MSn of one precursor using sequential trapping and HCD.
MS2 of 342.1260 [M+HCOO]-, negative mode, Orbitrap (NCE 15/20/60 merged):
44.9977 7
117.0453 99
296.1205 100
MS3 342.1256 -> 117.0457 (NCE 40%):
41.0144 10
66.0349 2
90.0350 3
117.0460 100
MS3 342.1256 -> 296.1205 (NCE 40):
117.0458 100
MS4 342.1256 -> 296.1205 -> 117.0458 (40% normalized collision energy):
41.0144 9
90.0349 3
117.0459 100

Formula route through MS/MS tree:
C18H17FN3O3- -(C11H12FNO3)-> C7H5N2-
C18H17FN3O3- -(CH2O2)-> C17H15FN3O- -(C10H10FNO)-> C7H5N2-
1. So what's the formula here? C17H16FN3O
2. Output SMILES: CC(Cn1ncc2ccccc21)C(=O)Nc1ccc(F)cc1
